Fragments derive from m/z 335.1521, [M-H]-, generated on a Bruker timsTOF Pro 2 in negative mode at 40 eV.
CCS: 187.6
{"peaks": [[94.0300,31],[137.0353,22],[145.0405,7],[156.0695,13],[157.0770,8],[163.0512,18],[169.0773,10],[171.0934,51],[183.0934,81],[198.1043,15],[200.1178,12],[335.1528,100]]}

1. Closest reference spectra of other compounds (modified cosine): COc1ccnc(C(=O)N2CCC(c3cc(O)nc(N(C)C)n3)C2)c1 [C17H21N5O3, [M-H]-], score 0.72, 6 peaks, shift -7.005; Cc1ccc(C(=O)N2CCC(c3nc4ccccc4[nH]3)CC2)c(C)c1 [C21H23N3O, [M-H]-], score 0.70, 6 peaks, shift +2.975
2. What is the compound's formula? C19H20N4O2
3. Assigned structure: COc1ncccc1C(=O)N1CCC(c2nc3ccccc3[nH]2)CC1
